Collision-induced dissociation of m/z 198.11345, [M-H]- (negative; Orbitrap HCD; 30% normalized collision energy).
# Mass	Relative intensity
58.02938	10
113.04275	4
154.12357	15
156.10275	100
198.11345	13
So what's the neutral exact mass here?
199.1208
Candidate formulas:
C10H17NO3 (-0.6 ppm)
Which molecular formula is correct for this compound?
C10H17NO3
What's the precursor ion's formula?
C10H16NO3-
Identify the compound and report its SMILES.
C1CCCC(NC(C)=O)(C(=O)O)CC1
